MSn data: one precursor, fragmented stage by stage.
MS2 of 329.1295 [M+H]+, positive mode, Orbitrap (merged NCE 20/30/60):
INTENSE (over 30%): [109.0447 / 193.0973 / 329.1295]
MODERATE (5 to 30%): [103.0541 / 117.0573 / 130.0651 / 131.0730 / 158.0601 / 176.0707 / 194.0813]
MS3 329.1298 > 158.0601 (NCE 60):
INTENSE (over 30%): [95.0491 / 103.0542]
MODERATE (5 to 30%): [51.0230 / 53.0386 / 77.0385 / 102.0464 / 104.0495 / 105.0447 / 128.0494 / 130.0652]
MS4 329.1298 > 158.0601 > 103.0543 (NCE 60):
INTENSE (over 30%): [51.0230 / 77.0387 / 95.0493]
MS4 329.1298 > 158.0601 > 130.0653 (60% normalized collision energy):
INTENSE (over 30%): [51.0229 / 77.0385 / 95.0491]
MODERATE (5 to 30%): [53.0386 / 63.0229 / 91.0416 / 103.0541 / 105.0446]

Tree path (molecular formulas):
C18H18FN2O3+ -(C8H10FNO2)-> C10H8NO+ -(C2HNO)-> C8H7+
C18H18FN2O3+ -(C8H10FNO2)-> C10H8NO+ -(CO)-> C9H8N+
Molecular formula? C18H17FN2O3
Structure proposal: O=C(Cc1ccc(F)cc1)NCc1ccc(C(=O)O)c(C2CC2)n1
